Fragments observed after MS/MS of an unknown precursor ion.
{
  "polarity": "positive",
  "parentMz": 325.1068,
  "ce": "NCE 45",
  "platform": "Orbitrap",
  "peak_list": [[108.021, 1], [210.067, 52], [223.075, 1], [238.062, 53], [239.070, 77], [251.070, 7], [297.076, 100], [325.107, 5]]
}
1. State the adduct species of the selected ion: [M+H]+
2. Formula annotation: C19H16O5
3. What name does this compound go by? Efloxate
4. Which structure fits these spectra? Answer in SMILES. C(Oc1ccc2c(=O)cc(-c3ccccc3)oc2c1)C(=O)OCC
